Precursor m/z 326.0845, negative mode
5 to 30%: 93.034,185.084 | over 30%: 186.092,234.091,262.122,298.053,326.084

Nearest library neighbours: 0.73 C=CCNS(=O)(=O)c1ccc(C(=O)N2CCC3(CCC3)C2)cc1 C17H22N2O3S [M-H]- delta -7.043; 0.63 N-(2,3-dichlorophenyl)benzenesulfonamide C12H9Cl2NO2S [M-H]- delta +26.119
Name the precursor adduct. [M-H]-
Mass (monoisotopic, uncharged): 327.0929
Best-fit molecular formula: C18H17NO3S
Formula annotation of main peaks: 298.053 C16H12NO3S-, 186.092 C12H12NO-, 185.084 C12H11NO-
Name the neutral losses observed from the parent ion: C2H4 (ethylene) to 298.053
Which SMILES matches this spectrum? O=S(=O)(Nc1ccc2oc3c(c2c1)CCCC3)c1ccccc1
Which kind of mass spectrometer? Orbitrap ID-X
Collision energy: NCE 60
